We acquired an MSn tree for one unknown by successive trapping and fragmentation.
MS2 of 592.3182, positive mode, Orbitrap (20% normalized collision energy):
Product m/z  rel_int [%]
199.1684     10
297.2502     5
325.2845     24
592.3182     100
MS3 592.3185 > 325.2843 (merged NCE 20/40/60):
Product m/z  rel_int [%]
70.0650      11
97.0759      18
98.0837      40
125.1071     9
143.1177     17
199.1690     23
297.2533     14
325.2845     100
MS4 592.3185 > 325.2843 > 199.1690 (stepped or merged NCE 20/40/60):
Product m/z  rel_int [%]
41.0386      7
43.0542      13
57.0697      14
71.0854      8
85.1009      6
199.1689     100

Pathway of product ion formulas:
C32H45F3N3O2S+ -(C13H8F3NS)-> C19H37N2O2+ -(C7H14N2)-> C12H23O2+
adduct: [M+H]+
formula: C32H44F3N3O2S
smiles: CCCCCCCCCC(=O)OCCN1CCN(CCCN2c3ccccc3Sc3ccc(C(F)(F)F)cc32)CC1
name: Fluphenazine decanoate
